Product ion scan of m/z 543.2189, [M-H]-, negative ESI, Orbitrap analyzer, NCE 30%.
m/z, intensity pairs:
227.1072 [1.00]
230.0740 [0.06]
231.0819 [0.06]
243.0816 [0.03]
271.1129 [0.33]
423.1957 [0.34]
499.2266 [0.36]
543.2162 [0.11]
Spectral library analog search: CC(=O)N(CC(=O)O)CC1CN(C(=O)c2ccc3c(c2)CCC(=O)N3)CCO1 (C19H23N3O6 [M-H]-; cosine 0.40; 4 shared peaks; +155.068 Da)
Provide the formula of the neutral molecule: C33H33FO6
Peak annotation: 499.2266 C32H32FO4-, 231.0819 C17H11O-, 230.0740 C17H10O-, 227.1072 C15H15O2-
Proper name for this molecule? Etalocib
Report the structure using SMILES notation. c1(-c2cc(CC)c(OCCCOc3cccc(Oc4ccccc4C(=O)O)c3CCC)cc2O)ccc(F)cc1
